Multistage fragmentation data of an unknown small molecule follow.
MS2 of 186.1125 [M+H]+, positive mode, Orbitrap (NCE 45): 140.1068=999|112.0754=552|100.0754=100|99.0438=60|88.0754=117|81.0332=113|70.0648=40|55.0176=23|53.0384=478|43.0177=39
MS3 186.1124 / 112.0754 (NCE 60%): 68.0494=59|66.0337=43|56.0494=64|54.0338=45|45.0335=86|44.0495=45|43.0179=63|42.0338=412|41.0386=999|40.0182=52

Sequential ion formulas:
C9H16NO3+, minus C3H6O2 gives C6H10NO+
Q: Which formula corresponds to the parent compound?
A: C9H15NO3
Q: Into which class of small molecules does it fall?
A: Organic acids and derivatives > Carboxylic acids and derivatives
Q: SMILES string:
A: O=C(O)C1(N2CCOCC2)CCC1
